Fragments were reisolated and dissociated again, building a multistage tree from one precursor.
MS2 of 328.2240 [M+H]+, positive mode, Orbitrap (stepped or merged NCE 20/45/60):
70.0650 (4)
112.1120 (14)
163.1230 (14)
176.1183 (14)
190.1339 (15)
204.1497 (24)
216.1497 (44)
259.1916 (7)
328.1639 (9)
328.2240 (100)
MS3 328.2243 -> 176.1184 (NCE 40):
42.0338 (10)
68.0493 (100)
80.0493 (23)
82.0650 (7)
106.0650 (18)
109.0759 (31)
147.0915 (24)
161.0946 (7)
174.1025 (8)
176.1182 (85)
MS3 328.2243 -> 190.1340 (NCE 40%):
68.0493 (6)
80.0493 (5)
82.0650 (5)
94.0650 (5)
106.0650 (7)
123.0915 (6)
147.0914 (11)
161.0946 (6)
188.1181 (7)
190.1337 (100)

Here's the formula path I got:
C17H26N7+ -(C7H12N4)-> C10H14N3+
C17H26N7+ -(C6H10N4)-> C11H16N3+
Based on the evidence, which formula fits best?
C17H25N7
Which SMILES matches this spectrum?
Cc1nc(C2CC2)nc(N2CCN(CCn3ccnn3)CC2)c1C
What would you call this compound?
2-cyclopropyl-4,5-dimethyl-6-{4-[2-(1H-1,2,3-triazol-1-yl)ethyl]piperazin-1-yl}pyrimidine
